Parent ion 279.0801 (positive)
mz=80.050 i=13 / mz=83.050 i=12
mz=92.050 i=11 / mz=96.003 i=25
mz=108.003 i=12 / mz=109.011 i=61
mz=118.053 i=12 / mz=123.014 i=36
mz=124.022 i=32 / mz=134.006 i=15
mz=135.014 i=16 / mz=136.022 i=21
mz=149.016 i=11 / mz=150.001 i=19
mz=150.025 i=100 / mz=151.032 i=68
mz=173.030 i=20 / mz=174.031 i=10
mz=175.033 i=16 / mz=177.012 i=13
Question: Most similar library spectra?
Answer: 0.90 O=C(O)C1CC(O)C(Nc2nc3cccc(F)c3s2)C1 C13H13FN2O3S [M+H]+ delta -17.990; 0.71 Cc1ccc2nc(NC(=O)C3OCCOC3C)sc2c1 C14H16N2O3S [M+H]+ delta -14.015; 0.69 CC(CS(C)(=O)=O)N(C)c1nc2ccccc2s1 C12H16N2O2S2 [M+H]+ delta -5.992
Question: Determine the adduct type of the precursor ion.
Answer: [M+H]+
Question: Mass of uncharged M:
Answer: 278.0725
Question: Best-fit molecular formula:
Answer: C13H14N2O3S
Question: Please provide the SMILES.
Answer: O=C(O)C1CC(O)C(Nc2nc3ccccc3s2)C1
Question: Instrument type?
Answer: Bruker timsTOF Pro 2
Question: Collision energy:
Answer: 60 eV
Question: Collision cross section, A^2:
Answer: 160.3
